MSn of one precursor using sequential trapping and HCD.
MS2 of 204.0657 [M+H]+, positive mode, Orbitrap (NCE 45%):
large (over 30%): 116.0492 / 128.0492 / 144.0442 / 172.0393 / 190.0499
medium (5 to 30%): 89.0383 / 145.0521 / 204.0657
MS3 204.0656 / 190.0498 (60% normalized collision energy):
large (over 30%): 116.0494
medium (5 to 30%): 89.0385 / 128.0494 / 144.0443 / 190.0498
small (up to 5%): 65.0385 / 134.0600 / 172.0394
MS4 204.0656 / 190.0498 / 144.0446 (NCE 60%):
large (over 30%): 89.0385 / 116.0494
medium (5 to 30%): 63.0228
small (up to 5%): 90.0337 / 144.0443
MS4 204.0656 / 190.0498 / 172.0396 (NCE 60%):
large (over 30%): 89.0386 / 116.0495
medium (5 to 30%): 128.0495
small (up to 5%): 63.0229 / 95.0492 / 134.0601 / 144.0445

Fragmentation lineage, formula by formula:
C11H10NO3+, minus CH2 gives C10H8NO3+, minus CH2O2 gives C9H6NO+
C11H10NO3+, minus CH2 gives C10H8NO3+, minus H2O gives C10H6NO2+
{"formula": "C11H9NO3", "smiles": "COc1c(C(=O)O)cnc2ccccc12", "name": "4-methoxyquinoline-3-carboxylic acid"}
